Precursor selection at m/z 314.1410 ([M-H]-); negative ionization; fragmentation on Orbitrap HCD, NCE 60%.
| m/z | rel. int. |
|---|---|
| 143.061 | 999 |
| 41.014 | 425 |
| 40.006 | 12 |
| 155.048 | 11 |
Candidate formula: C19H17N5
Can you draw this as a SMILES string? CC(N=C(NC#N)Nc1cccc2ncccc12)c1ccccc1
